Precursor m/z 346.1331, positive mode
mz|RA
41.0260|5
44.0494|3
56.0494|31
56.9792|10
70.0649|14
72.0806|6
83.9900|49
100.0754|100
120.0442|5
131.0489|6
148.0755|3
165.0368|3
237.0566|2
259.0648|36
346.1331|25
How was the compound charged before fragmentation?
[M+H]+
What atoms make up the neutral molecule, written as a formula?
C16H19N5O2S
Candidate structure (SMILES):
n1nc2sc(-c3ccccc3OCC)nn2c1CN1CCOCC1
Which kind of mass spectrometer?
Orbitrap ID-X, MSn scans merged into one pseudo-MS2
CE:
NCE 20/30/40/60 merged
